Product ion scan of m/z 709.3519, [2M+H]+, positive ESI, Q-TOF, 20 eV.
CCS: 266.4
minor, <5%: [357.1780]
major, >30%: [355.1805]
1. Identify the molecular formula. C16H26N4O3S
